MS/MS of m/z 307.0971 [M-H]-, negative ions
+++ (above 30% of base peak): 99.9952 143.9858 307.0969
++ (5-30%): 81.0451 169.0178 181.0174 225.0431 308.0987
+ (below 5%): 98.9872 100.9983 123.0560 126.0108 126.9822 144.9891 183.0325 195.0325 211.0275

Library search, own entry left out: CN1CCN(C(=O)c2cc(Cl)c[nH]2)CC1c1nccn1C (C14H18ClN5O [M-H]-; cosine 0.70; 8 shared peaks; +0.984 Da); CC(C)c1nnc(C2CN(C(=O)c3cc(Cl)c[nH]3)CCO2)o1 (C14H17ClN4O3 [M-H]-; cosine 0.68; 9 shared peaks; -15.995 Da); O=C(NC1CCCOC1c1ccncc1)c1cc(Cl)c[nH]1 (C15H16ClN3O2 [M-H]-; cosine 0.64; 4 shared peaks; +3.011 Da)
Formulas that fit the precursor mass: C14H17ClN4O2 (+1.2 ppm), C11H18ClFN4O3 (-2.5 ppm), C8H18F2N2O8 (+4.1 ppm), C15H12N6O2 (+7.1 ppm), C9H17FN6O3S (-7.5 ppm); 55 CHNOPSFCl formulas within 10 ppm
Formula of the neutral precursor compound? C14H17ClN4O2
Neutral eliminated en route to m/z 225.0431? C4H6N2
Which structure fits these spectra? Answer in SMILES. Cc1cnn(CC2CN(C(=O)c3cc(Cl)c[nH]3)CCO2)c1
Instrument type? Bruker timsTOF Pro 2
Energy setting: stepped 20/40/60 eV
CCS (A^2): 169.3
